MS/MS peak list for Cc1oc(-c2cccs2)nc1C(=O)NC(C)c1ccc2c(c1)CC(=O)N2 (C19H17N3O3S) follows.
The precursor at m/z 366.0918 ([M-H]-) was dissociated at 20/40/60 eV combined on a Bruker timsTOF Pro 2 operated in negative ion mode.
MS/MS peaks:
# S, above 30% of base peak
158.061 [C10H8NO-]
# M, 5-30%
157.053 / 207.022 [C9H7N2O2S-] / 366.091 [C19H16N3O3S-]
CCS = 204.2
